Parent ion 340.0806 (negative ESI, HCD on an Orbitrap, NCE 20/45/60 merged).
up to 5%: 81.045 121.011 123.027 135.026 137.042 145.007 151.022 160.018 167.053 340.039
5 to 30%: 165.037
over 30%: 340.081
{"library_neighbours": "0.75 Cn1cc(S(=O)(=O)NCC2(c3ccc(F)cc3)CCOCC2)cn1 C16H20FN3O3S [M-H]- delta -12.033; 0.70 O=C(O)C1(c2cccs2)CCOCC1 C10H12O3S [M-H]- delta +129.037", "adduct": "[M-H]-", "neutral_mass": "341.0868", "formula": "C14H19N3O3S2", "fragments": "165.037 C9H9OS-, 145.007 C4H5N2O2S-, 81.045 C4H5N2-", "groups": "sulfonamide; thiophene; pyrazole", "smiles": "Cn1cc(S(=O)(=O)NCC2(c3cccs3)CCOCC2)cn1"}
